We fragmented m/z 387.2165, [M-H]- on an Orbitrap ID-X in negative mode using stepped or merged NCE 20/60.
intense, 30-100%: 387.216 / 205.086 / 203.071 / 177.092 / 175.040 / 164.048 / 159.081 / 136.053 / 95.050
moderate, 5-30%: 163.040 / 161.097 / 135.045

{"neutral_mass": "388.2250", "precursor_ion": "C23H31O5-", "fragments": "205.086 C12H13O3-, 203.071 C12H11O3-, 177.092 C11H13O2-, 164.048 C9H8O3-, 161.097 C11H13O-, 159.081 C11H11O-, 136.053 C8H8O2-, 95.050 C6H7O-", "formula": "C23H32O5", "rdbe": "8", "smiles": "CC(=CCc1c(O)cc(C)c(C=O)c1O)C(O)CC1(C)C(C)CCC(=O)C1C", "name": "2,4-dihydroxy-3-[(E)-4-hydroxy-3-methyl-5-(1,2,6-trimethyl-3-oxocyclohexyl)pent-2-enyl]-6-methylbenzaldehyde"}
